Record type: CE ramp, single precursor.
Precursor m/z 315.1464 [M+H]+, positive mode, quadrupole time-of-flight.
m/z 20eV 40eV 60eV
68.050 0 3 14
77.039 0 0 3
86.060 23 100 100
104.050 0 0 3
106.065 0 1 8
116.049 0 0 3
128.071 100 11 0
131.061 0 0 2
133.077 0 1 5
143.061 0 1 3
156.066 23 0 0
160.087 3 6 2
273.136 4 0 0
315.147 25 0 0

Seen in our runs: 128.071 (C6H10NO2+) tops the low-energy scan, 86.060 (C4H8NO+) tops the high-energy scan.
Fragments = 156.066 C7H10NO3+; 128.071 C6H10NO2+; 86.060 C4H8NO+; 68.050 C4H6N+
Formula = C16H18N4O3
Smiles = CC(=O)N1CC(O)CC1C(=O)Nc1cnn(-c2ccccc2)c1
